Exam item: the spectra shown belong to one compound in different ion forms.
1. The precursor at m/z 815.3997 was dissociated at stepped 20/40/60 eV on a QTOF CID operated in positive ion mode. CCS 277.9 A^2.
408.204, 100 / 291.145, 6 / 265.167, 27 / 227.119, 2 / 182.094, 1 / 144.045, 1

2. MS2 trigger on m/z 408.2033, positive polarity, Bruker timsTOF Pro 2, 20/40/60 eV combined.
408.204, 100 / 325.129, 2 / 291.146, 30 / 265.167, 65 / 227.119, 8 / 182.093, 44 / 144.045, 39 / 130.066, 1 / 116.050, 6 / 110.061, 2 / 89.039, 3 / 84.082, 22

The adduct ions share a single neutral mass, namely 407.1962 from 815.3997 as [2M+H]+, 407.1960 from 408.2033 as [M+H]+.
{"formula": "C22H25N5O3", "fragments": "from the [2M+H]+ precursor, 408.204 C22H26N5O3+, 291.145 C14H19N4O3+, 265.167 C13H21N4O2+", "smiles": "O=C(c1cc2ccccc2[nH]1)N1CCCC(n2ncc(N3CCC(O)C3)cc2=O)C1"}
